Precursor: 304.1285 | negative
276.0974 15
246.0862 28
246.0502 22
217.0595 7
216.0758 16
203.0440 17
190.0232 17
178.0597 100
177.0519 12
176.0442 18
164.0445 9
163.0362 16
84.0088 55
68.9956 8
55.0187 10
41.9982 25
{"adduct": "[M-H]-", "formula": "C13H18F3N3O2", "groups": "amide; methoxy; pyrazole; trifluoromethyl", "smiles": "C1CCC1(COC)C(=O)Nc1c(C)c(C(F)(F)F)nn1C", "instrument": "Orbitrap ID-X", "collision_energy": "NCE 60%"}
